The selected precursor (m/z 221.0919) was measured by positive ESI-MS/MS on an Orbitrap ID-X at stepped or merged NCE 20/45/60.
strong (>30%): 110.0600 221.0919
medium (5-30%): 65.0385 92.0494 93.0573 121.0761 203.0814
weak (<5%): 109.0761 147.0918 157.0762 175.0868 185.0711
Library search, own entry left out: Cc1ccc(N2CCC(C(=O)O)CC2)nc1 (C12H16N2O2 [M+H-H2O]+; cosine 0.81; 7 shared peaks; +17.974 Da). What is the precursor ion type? [M+H]+. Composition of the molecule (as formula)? C11H12N2O3. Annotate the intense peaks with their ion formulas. 203.0814 C11H11N2O2+, 147.0918 C9H11N2+, 121.0761 C7H9N2+, 110.0600 C6H8NO+, 93.0573 C6H7N+, 92.0494 C6H6N+. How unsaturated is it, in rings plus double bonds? 7. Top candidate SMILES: O=C(O)C1CC(=O)N(Cc2ccccn2)C1.
